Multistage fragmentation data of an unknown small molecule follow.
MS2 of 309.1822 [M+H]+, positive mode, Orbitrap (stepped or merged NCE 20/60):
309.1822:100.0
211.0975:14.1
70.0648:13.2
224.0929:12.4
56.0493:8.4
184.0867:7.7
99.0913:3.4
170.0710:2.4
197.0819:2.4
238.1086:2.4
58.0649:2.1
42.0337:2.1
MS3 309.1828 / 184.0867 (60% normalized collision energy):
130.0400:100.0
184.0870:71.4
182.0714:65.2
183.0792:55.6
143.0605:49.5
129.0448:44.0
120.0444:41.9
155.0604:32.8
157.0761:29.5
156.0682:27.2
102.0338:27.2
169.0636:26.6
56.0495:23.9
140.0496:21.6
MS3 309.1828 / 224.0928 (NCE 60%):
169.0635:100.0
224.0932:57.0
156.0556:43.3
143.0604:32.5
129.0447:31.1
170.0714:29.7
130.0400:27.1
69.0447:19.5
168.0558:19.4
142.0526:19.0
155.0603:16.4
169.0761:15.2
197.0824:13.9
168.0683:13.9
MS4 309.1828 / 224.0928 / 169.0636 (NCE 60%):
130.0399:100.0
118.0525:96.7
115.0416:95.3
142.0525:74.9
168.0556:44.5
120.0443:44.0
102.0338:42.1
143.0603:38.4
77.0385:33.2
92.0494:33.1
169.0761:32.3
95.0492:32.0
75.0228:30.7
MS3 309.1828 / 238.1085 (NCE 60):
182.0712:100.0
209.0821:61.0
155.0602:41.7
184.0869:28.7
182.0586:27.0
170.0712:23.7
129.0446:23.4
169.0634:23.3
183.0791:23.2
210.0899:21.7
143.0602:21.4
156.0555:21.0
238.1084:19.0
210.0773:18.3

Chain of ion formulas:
C17H21N6+, minus C5H11N gives C12H10N5+
C17H21N6+, minus C4H9N gives C13H12N5+
Formula	C17H20N6
Smiles	CN1CCN(c2cc3c(nn2)N2CCN3c3ccccc32)CC1
